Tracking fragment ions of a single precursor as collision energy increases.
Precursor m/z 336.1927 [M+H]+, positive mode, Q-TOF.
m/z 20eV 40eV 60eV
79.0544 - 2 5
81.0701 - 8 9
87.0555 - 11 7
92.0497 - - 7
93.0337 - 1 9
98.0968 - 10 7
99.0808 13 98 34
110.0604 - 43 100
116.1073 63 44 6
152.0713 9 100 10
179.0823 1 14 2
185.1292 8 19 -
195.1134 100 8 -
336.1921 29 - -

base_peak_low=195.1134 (C10H15N2O2+); base_peak_high=110.0604 (C6H8NO+)
So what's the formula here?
C17H25N3O4
Structure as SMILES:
CC(=O)Nc1cccc(OCCNC(=O)NC(C)C2CCCO2)c1
